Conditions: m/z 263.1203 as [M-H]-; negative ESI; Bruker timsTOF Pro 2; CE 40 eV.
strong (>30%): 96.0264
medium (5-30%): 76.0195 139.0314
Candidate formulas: C14H17FN2O2 (+0.6 ppm), C17H16N2O (+5.0 ppm), C9H20N4O3S (+7.4 ppm); 14 CHNOPSFCl formulas within 10 ppm
Which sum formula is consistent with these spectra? C14H17FN2O2
MS2 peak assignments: 139.0314 C6H4FN2O-; 96.0264 C5H3FN-; 76.0195 C5H2N-
Determine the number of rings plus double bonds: 7
Please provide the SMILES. O=C(NC1C2CCC(C2)C1CO)c1cncc(F)c1
